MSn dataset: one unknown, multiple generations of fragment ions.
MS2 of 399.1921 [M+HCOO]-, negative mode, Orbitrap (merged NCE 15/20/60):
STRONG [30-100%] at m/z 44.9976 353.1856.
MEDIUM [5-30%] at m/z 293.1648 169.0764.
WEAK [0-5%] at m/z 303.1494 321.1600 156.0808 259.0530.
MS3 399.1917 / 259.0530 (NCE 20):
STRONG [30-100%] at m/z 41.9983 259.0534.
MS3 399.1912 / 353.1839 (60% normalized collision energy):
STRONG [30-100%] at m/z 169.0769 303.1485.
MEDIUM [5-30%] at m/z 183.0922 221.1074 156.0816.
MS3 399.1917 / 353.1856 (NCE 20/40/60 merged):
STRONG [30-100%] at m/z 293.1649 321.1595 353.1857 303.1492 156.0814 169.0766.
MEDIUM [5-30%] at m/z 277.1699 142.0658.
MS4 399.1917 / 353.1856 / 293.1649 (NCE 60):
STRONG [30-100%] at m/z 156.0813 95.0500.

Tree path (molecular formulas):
C22H27N2O5-, minus CH2O2 gives C21H25N2O3-, minus C2H4O2 gives C19H21N2O-
1. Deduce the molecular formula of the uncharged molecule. C21H26N2O3
2. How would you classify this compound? Alkaloids and derivatives / Yohimbine alkaloids
3. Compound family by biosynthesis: Alkaloids > Tryptophan alkaloids
4. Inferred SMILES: c1cccc2c3c([nH]c12)C1CC2C(CCC(O)C2C(=O)OC)CN1CC3
